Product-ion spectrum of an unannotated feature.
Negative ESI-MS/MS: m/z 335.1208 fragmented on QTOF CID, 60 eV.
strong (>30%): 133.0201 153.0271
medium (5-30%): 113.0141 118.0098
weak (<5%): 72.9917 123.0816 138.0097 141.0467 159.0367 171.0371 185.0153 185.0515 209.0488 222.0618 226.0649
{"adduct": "[M-H]-", "formula": "C17H18F2N2O3", "smiles": "N#Cc1cc(F)c(N2CCC(C3CCC(C(=O)O)O3)CC2)c(F)c1", "name": "(2R,5S)-5-[1-(4-cyano-2,6-difluorophenyl)piperidin-4-yl]oxolane-2-carboxylic acid"}
